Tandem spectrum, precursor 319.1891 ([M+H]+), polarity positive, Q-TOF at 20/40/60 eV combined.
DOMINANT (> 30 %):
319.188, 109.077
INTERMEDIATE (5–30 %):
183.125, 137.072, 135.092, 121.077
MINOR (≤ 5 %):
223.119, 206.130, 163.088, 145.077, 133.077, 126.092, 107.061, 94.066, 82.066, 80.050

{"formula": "C15H22N6O2", "smiles": "COC1CN(C(=O)Cn2nc(C)cc2C)CC1c1cn(C)nn1"}
